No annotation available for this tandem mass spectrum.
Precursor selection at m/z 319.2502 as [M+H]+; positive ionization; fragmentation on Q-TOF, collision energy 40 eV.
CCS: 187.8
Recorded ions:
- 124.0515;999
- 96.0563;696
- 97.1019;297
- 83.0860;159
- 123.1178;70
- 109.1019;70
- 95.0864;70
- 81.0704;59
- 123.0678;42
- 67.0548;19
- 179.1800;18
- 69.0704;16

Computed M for [M+H]+: 319.2502 - 1.0073 = 318.2429
Formula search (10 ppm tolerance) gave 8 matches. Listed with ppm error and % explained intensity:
C16H35N2O2P -2.2 ppm, 100%
C17H35ClN2O -2.7 ppm, 60%
C18H30N4O +3.0 ppm, 100%
C11H27FN10 +7.9 ppm, 58%
Candidate C18H30N4O preferred (+3.0 ppm, RDBE 6); candidates such as C16H35N2O2P achieve the same coverage only with more heteroatom kinds.
Breaking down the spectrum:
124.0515 C5H6N3O+, loss of C13H25N
123.1178 C9H15+, loss of C9H16N4O
97.1019 C7H13+, loss of C11H18N4O
96.0563 C4H6N3+, loss of C14H25NO
83.0860 C6H11+, loss of C12H20N4O
Fragmentation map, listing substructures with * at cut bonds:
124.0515 *C(=O)CCc1nnc[nH]1
97.1019 *CC1(*)CCCCC1
96.0563 *CCc1nnc[nH]1
83.0860 *C1CCCCC1
Answer: N-({[1,1'-bi(cyclohexane)]-1-yl}methyl)-3-(4H-1,2,4-triazol-3-yl)propanamide; C18H30N4O; O=C(CCc1nnc[nH]1)NCC1(C2CCCCC2)CCCCC1
